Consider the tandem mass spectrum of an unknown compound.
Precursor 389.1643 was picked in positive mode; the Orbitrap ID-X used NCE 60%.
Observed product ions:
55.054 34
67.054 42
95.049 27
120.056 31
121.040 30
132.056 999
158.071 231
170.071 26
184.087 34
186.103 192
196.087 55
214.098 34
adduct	[M+H]+
formula	C19H24N4O3S
smiles	N#Cc1ccc(N2CCC(C(=O)N(C3CC3)C3CCS(=O)(=O)C3)CC2)nc1
